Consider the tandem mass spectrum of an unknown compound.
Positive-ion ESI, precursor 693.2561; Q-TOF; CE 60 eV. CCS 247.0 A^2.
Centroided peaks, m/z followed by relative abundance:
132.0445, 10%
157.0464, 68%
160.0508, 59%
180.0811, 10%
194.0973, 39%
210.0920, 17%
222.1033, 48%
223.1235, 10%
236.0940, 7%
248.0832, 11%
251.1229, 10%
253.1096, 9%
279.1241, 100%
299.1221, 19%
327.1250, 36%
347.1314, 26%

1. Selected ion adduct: [2M+H]+
2. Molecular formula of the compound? C17H16F2N4O2
3. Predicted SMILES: CN(Cc1cccc(OC(F)F)c1)C(=O)c1ccc2c(c1)nnn2C
